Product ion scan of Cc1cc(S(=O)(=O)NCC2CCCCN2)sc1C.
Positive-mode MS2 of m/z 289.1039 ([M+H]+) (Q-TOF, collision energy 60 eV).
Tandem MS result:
Minor (below 5%): [78.0466 [C6H6+] / 79.0549 [C6H7+] / 82.0652 [C5H8N+] / 96.0805 [C6H10N+] / 97.0112 [C5H5S+]]
Intermediate (5-30%): [67.0548 [C5H7+] / 77.0392 / 81.0706 [C6H9+] / 98.0968 [C6H12N+] / 111.0271 [C6H7S+] / 127.0217]
Dominant (above 30% of base peak): [84.0812 [C5H10N+] / 99.0266 [C5H7S+]]
